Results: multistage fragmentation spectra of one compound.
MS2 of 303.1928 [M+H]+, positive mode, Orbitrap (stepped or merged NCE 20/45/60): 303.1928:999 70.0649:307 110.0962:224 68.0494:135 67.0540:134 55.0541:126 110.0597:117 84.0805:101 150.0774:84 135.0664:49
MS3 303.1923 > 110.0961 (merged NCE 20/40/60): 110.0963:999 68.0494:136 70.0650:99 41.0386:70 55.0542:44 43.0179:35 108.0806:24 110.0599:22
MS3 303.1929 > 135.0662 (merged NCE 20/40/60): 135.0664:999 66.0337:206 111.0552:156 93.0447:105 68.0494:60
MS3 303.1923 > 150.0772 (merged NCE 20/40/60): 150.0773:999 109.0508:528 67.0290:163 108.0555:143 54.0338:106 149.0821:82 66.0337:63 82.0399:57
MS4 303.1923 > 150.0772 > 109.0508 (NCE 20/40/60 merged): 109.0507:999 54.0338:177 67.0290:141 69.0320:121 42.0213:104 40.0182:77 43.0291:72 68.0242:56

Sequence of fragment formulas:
C15H23N6O+ -(C8H11N5O)-> C7H12N+
C15H23N6O+ -(C9H16N2O)-> C6H7N4+
C15H23N6O+ -(C9H15NO)-> C6H8N5+ -(C2H3N)-> C4H5N4+
{"formula": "C15H22N6O", "smiles": "Cc1cc(NC2CCN(C3CCOCC3)C2)n2ncnc2n1"}
